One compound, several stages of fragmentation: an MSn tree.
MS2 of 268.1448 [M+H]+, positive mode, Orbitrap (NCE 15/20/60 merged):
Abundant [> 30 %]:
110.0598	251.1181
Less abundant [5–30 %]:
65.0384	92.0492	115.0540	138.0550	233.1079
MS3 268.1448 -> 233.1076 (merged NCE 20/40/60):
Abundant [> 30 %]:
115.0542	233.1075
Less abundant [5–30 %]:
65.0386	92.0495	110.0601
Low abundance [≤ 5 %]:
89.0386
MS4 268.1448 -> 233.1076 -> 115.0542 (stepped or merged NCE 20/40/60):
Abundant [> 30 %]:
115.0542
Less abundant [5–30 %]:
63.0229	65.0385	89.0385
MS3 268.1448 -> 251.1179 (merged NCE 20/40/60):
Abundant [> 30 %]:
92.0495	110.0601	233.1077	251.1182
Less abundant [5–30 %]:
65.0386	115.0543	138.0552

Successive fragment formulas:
C16H18N3O+ -(H5NO)-> C16H13N2+ -(C7H6N2)-> C9H7+
C16H18N3O+ -(H3N)-> C16H15N2O+
formula: C16H17N3O
smiles: Cc1cccc(C(=O)NC2Cc3ccccc3C2N)n1
